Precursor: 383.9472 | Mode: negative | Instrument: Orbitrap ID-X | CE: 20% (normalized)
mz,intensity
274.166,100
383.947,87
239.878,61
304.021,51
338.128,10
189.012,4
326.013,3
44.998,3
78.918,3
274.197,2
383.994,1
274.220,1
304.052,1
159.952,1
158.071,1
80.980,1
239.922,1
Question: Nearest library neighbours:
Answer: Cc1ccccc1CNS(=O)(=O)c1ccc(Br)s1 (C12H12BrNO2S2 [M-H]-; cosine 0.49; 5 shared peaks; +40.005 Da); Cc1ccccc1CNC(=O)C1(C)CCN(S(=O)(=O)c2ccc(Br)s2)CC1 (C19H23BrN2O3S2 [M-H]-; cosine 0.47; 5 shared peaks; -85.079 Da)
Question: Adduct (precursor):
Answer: [M-H]-
Question: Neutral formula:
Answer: C13H12BrN3O2S2
Question: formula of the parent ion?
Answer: C13H11BrN3O2S2-
Question: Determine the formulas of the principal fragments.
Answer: 304.021 C13H10N3O2S2-, 239.878 C4H3BrNO2S2-
Question: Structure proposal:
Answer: O=S(=O)(NCCc1c[nH]c2ncccc12)c1ccc(Br)s1
Question: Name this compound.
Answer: 5-BROMO-N-(2-{1H-PYRROLO[2,3-B]PYRIDIN-3-YL}ETHYL)THIOPHENE-2-SULFONAMIDE
